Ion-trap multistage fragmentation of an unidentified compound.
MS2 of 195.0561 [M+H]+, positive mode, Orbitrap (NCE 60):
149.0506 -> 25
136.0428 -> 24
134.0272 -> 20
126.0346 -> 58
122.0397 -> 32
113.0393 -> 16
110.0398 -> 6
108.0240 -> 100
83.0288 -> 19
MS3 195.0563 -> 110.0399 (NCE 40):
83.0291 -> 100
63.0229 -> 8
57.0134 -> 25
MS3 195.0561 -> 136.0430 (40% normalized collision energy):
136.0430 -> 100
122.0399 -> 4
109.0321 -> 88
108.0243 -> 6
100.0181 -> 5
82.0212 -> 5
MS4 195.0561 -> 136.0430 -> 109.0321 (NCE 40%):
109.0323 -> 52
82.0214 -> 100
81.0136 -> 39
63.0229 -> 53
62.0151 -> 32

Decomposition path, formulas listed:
C9H8FN2O2+ -(C2H3O2)-> C7H5FN2+ -(CHN)-> C6H4FN+
What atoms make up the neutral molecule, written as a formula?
C9H7FN2O2
Annotation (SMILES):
Cn1ncc2ccc(F)c(C(=O)O)c21
